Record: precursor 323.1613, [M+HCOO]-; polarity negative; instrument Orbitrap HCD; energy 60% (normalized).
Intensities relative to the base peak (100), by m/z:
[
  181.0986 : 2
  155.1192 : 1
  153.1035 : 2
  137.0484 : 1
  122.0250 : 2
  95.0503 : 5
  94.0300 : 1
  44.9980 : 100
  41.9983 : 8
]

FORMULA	C15H22N2O3
SMILES	Cc1coc(C)c1C(=O)NCC(=O)NC1CCCCC1
